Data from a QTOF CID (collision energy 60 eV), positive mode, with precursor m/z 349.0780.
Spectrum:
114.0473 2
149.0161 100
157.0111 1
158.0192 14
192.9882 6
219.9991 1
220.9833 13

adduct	[M+H]+
formula	C17H17ClN2O2S
precursor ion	C17H18ClN2O2S+
fragments	220.9833 C11H6ClOS+, 192.9882 C10H6ClS+, 158.0192 C10H6S+
smiles	CN1CC(NC(=O)c2csc(-c3ccc(Cl)cc3)c2)CCC1=O
